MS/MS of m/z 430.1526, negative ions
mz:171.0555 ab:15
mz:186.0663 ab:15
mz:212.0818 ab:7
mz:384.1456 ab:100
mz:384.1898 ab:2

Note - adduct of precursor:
[M+HCOO]-
What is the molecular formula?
C22H19N5O2
Note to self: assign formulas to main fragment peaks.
384.1456 C22H18N5O2-
Report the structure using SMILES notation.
c1ccc(-c2ccc(=O)n(CCNC(=O)c3cc(-c4ccccc4)n[nH]3)n2)cc1
MS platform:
Orbitrap ID-X
Which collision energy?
NCE 20
